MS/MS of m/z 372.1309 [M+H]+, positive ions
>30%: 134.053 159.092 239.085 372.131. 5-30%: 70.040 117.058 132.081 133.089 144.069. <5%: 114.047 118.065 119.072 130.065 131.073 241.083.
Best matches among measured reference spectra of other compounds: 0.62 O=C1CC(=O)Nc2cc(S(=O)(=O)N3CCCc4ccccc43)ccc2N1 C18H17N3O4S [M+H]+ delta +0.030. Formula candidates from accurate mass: C15H19F2N5O2S (+2.3 ppm), C14H24ClF2N3O2S (-2.6 ppm), C12H18ClN9O3 (+4.1 ppm); 96 CHNOPSFCl formulas within 10 ppm. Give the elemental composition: C15H19F2N5O2S. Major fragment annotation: 239.085 C11H15N2O2S+; 159.092 C10H11N2+; 134.053 C4H6F2N3+; 132.081 C9H10N+; 70.040 C2H4N3+. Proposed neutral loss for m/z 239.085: C4H5F2N3. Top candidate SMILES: CS(=O)(=O)N1CCc2c(cccc2NCc2ncnn2CC(F)F)C1. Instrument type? Bruker timsTOF Pro 2. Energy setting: stepped 20/40/60 eV. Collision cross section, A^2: 172.9.
